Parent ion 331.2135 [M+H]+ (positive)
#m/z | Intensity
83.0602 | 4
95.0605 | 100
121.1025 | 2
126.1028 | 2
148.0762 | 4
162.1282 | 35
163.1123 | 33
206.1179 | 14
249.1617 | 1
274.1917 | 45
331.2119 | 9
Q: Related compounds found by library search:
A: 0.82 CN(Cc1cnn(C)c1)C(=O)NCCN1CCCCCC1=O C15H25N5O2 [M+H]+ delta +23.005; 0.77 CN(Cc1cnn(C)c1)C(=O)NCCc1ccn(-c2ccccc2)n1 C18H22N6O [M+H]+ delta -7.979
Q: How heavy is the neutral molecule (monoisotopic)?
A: 330.2056
Q: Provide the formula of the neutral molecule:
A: C18H26N4O2
Q: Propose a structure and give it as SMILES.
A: Cc1cc2c(o1)CC(C)(C)CC2NC(=O)N(C)Cc1cnn(C)c1
Q: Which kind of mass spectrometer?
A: Bruker timsTOF Pro 2
Q: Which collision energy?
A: 20 eV
Q: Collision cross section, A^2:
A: 177.6
